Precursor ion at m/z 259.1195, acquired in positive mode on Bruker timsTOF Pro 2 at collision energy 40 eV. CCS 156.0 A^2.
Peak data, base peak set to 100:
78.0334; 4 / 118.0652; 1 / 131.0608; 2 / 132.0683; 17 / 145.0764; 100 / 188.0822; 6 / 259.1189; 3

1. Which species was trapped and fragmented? [M+H]+
2. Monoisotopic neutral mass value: 258.1117
3. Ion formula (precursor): C13H15N4O2+
4. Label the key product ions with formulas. 188.0822 C10H10N3O+; 145.0764 C9H9N2+; 132.0683 C8H8N2+
5. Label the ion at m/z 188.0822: C10H10N3O+
6. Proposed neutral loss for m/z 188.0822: C3H5NO
7. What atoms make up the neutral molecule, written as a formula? C13H14N4O2
8. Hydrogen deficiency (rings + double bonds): 9
9. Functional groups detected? imide; urea; pyridine; imidazole
10. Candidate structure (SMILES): CN1CC(=O)N(CCc2cn3ccccc3n2)C1=O
